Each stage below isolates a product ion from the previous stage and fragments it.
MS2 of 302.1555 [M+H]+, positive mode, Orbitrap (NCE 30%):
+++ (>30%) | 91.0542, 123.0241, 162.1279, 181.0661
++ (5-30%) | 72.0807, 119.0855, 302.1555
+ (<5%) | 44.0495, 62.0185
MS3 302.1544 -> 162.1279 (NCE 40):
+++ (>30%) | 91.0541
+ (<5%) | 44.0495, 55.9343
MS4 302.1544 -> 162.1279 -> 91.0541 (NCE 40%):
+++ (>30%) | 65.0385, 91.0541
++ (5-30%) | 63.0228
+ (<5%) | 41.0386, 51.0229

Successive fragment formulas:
C18H21FNO2+ -(C7H5FO2)-> C11H16N+ -(C4H9N)-> C7H7+
- Formula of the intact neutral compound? C18H20FNO2
- Please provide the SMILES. O=C(OC(C)CN(C)Cc1ccccc1)c1ccc(F)cc1
